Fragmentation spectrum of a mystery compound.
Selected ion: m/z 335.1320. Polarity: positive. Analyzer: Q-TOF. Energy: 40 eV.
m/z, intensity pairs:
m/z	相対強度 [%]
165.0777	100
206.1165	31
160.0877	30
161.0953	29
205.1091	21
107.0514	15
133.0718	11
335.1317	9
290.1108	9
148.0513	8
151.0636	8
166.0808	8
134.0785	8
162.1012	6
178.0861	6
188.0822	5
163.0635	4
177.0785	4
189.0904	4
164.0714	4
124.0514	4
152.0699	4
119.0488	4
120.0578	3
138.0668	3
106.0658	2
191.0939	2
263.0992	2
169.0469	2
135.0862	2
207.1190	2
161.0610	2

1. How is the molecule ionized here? [M+H]+
2. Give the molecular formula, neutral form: C16H16F2N4O2
3. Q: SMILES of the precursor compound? NC(=O)c1cncc(N2CCC(Oc3ccc(F)cc3F)CC2)n1
